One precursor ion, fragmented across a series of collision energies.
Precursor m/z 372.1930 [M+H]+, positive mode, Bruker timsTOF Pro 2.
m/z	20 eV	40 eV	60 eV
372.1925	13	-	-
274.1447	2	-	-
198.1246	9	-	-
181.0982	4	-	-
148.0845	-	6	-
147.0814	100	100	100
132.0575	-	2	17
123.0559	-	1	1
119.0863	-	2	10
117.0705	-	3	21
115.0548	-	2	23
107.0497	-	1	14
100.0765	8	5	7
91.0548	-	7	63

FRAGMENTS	147.0814 C10H11O+; 132.0575 C7H6N3+; 117.0705 C9H9+; 115.0548 C9H7+; 107.0497 C7H7O+; 91.0548 C7H7+
FORMULA	C20H25N3O4
SMILES	CCc1noc(C2(NC(=O)C3CCc4cccc(OC)c43)CCOCC2)n1
